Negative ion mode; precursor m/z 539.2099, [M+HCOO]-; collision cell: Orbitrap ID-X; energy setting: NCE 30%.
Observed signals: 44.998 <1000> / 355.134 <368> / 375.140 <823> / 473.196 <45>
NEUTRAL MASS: 494.2116
FORMULA: C26H32F2O7
PRECURSOR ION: C27H33F2O9-
FRAGMENTS: 473.196 C26H30FO7-, 44.998 CHO2-
CLASS: Lipids and lipid-like molecules > Steroids and steroid derivatives > Pregnane steroids
SMILES: CC(=O)OCC(=O)C12OC(C)(C)OC1CC1C3CC(F)C4=CC(=O)C=CC4(C)C3(F)C(O)CC12C
NAME: fluocinonide
